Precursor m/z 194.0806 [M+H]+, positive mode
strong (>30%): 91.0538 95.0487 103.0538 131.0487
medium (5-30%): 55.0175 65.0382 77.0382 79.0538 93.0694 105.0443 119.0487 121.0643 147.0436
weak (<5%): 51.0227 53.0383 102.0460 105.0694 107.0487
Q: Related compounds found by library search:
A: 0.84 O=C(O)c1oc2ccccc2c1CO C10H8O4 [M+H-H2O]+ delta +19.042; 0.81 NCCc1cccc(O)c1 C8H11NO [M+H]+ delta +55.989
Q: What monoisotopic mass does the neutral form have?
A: 193.0739
Q: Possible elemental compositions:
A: C5H12ClN5O (+1.5 ppm), C8H13F2NS (-1.8 ppm), C10H11NO3 (-3.0 ppm)
Q: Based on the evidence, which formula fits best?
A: C10H11NO3
Q: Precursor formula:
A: C10H12NO3+
Q: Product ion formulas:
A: 147.0436 C9H7O2+; 131.0487 C9H7O+; 121.0643 C8H9O+; 103.0538 C8H7+; 95.0487 C6H7O+; 93.0694 C7H9+; 91.0538 C7H7+; 77.0382 C6H5+
Q: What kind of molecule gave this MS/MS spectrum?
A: Organic acids and derivatives > Carboxylic acids and derivatives
Q: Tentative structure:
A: NC1(C(=O)O)CCOc2ccccc21
Q: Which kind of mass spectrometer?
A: Orbitrap ID-X
Q: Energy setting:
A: NCE 60%
